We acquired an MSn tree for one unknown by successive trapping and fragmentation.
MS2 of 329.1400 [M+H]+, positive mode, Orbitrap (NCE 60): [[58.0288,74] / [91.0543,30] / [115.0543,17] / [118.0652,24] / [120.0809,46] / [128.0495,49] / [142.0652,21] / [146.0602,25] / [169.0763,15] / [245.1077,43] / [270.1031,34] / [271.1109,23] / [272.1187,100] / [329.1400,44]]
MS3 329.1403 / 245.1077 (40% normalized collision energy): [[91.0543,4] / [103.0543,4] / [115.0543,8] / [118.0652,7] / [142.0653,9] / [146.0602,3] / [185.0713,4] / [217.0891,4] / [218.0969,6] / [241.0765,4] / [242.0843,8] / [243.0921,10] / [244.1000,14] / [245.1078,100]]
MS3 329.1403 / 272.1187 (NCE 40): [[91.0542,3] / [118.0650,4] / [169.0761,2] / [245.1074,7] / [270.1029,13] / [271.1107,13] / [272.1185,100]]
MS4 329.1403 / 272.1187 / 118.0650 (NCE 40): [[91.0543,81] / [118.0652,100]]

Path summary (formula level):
C20H17N4O+, minus C2H3NO gives C18H14N3+, minus C10H6N2 gives C8H8N+
Elemental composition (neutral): C20H16N4O. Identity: AZ32. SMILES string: CNC(=O)c1ccc(-c2cnc3cnc(-c4ccccc4)cn23)cc1.
